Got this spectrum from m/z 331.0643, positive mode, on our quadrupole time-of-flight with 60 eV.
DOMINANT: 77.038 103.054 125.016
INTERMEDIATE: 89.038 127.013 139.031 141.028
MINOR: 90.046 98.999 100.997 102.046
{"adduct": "[M+H]+", "formula": "C14H13ClF2N2O3", "groups": "amide, benzene ring, aryl chloride", "smiles": "Cc1onc(OC(F)F)c1NC(=O)CCc1ccccc1Cl"}
